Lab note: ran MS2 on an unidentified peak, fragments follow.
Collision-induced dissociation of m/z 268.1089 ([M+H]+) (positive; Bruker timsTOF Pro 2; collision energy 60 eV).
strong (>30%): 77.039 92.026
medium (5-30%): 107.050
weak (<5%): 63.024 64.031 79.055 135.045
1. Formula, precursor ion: C15H14N3O2+
2. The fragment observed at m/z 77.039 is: C6H5+
3. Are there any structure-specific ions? 77.039 = phenyl
4. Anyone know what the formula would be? C15H13N3O2
5. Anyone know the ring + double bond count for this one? 11
6. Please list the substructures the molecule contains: methoxy, benzene ring, pyridine
7. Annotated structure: COc1cccc(-c2nc(-c3ncccc3C)no2)c1
